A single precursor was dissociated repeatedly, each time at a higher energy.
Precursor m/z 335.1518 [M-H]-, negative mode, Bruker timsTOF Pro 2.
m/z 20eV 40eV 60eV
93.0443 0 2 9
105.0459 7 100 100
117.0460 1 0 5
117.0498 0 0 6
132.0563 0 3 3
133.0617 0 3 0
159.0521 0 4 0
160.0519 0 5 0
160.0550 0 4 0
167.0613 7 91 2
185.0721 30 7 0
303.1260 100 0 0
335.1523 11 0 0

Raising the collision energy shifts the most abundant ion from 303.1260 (C18H15N4O-) to 105.0459 (C6H5N2-).
Assign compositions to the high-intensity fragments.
303.1260 C18H15N4O-; 185.0721 C11H9N2O-; 167.0613 C11H7N2-; 105.0459 C6H5N2-
Anyone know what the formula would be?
C19H20N4O2
Structure, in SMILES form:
COC1CC(c2ncc[nH]2)N(C(=O)c2ccc3nccc(C)c3c2)C1
